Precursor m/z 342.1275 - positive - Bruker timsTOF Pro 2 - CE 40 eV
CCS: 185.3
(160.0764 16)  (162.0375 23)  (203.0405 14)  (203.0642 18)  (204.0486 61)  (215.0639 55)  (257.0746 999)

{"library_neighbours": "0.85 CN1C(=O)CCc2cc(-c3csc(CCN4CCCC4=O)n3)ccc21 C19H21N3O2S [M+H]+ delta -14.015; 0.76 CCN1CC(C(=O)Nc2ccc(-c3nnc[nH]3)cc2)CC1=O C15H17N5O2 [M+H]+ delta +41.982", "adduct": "[M+H]+", "candidate_formulas": "C18H19N3O2S (+1.2 ppm), C11H19F3N5O2P (-7.7 ppm), C15H23N3O2S2 (-8.6 ppm); 62 CHNOPSFCl formulas within 10 ppm", "formula": "C18H19N3O2S", "precursor_ion": "C18H20N3O2S+", "fragments": "257.0746 C14H13N2OS+, 215.0639 C12H11N2S+", "smiles": "O=C1CCc2cc(-c3csc(CCN4CCCC4=O)n3)ccc2N1"}
